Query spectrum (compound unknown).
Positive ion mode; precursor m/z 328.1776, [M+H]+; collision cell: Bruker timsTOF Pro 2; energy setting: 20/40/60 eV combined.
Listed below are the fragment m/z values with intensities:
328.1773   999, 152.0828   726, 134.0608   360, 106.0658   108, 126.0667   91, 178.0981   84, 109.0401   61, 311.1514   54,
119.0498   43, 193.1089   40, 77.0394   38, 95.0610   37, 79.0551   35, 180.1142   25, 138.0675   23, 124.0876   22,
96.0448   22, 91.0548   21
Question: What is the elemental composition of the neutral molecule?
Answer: C17H21N5O2
Question: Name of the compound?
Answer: 3-{[4-(4-methoxypyrimidin-2-yl)piperazin-1-yl]methyl}benzamide
Question: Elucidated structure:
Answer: COc1ccnc(N2CCN(Cc3cccc(C(N)=O)c3)CC2)n1
